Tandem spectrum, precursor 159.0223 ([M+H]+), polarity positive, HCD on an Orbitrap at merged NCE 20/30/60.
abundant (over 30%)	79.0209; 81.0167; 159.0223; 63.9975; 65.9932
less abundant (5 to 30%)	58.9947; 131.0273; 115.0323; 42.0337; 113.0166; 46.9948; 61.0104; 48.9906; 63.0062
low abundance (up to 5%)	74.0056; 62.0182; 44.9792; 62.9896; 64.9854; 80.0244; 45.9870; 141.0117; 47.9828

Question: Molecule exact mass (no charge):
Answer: 158.0150
Question: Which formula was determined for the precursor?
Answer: C5H7N2O2S+
Question: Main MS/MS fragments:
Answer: 131.0273 C4H7N2OS+, 115.0323 C4H7N2S+, 113.0166 C4H5N2S+
Question: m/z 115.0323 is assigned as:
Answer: C4H7N2S+
Question: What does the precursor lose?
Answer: CO (carbon monoxide) to 131.0273, CO2 (carbon dioxide) to 115.0323, CH2O2 (formic acid (or H2O + CO)) to 113.0166
Question: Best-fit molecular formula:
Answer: C5H6N2O2S
Question: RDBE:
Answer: 4
Question: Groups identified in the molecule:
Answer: carboxylic acid
Question: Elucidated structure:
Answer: O=C(O)Cc1nnc(C)s1
